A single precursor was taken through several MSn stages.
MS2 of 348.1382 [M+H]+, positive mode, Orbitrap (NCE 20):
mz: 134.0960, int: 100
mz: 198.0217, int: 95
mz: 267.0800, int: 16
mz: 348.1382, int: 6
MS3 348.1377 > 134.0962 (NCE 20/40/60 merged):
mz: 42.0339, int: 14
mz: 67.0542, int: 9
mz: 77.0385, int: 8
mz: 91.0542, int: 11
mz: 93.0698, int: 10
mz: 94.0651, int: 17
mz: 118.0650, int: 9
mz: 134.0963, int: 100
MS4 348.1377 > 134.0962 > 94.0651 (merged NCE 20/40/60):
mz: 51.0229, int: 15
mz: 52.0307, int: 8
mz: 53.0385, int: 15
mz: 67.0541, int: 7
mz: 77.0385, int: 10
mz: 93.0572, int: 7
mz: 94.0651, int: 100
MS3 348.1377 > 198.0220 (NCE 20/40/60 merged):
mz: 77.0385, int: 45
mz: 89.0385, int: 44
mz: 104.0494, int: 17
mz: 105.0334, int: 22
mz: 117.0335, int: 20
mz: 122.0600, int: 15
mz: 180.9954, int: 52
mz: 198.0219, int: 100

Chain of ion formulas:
C17H22N3O3S+ -(C8H10N2O3S)-> C9H12N+ -(C3H4)-> C6H8N+
C17H22N3O3S+ -(C9H14N2)-> C8H8NO3S+
- Give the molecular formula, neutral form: C17H21N3O3S
- Canonical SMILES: Cc1c(C(=O)N2CCCC2c2cccn2C)cccc1S(N)(=O)=O
